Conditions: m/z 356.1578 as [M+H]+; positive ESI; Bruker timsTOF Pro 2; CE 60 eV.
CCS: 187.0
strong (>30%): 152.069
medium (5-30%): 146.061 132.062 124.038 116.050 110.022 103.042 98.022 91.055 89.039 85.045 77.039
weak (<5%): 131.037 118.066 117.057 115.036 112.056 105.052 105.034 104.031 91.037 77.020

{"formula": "C17H20F3N3O2", "smiles": "COc1cc(CNC2CCC(C(F)(F)F)N(C(C)=O)C2)ccc1C#N", "name": "4-({[1-acetyl-6-(trifluoromethyl)piperidin-3-yl]amino}methyl)-2-methoxybenzonitrile"}
